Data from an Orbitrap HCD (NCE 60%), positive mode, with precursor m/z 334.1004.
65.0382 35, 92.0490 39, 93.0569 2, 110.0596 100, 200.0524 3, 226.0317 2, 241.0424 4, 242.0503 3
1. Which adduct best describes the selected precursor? [M+H]+
2. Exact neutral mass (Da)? 333.0936
3. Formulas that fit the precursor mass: C19H15N3OS (-1.4 ppm), C16H13F2N3O3 (+1.9 ppm), C10H23NO7S2 (+4.6 ppm); 38 CHNOPSFCl formulas within 5 ppm
4. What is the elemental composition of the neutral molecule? C19H15N3OS
5. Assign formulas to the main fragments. 241.0424 C13H9N2OS+; 92.0490 C6H6N+
6. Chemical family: Organoheterocyclic compounds > Thienopyrimidines
7. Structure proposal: Cc1ccc(-c2csc3c(=O)n(Cc4ccccn4)cnc23)cc1
8. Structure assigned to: 7-(4-METHYLPHENYL)-3-[(PYRIDIN-2-YL)METHYL]-3H,4H-THIENO[3,2-D]PYRIMIDIN-4-ONE
